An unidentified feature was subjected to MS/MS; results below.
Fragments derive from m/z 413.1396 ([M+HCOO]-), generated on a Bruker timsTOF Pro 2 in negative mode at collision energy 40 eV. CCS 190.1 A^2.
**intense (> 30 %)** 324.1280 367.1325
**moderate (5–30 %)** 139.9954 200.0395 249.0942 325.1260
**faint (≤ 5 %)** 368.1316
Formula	C17H24N2O5S
Smiles	COC1CCCC1C1COCCN1S(=O)(=O)c1ccc(C(N)=O)cc1
Name	4-{[3-(2-methoxycyclopentyl)morpholin-4-yl]sulfonyl}benzamide
